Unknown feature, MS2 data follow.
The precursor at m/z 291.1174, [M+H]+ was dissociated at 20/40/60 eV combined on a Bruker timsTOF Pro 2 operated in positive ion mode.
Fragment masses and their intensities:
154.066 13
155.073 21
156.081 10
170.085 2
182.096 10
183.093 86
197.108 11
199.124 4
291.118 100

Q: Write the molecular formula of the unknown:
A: C15H18N2O2S
Q: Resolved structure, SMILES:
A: CCS(=O)(=O)NC(C)c1ccc(-c2cccnc2)cc1
